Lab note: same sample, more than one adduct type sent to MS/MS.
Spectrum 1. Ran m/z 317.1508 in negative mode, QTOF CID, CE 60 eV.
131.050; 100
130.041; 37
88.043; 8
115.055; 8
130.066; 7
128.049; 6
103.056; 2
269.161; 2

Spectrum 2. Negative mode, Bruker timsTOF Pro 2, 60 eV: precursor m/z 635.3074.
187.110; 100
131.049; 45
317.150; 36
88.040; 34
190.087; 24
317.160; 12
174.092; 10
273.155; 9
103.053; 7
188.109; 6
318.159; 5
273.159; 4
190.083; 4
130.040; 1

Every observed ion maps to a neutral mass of 318.1581 from 317.1508 as [M-H]-, 318.1573 from 635.3074 as [2M-H]-.
Question: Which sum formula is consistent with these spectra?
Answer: C17H22N2O4
Question: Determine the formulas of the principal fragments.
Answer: from the [2M-H]- precursor, 317.150 C17H21N2O4-; 190.087 C11H12NO2-; 187.110 C8H15N2O3-; 131.049 C9H7O-; 88.040 C3H6NO2-
Question: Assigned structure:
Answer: CN(CC(=O)O)CC1CN(C(=O)C2Cc3ccccc32)CCO1
